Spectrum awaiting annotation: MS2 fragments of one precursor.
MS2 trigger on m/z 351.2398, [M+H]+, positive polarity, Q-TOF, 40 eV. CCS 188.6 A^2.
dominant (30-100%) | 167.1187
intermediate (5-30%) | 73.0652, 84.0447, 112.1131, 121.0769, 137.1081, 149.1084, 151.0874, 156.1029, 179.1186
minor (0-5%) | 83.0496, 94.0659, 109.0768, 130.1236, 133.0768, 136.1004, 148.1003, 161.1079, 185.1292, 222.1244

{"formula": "C18H30N4O3", "smiles": "CCn1nccc1C1OCCC1CNC(=O)N1CC(C)OC(C)(C)C1"}
